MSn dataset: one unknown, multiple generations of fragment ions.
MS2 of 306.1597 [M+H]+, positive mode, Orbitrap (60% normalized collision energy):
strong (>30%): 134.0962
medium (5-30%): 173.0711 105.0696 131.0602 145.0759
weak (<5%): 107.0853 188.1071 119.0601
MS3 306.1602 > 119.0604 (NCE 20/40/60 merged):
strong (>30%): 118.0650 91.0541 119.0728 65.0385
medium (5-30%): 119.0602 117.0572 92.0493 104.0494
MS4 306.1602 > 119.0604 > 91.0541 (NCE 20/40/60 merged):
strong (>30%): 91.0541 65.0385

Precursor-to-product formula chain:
C19H20N3O+ -(C12H13NO)-> C7H7N2+ -(N2)-> C7H7+
{"formula": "C19H19N3O", "smiles": "Cc1cccc(N2CC(c3nc4ccccc4[nH]3)CC2=O)c1C"}
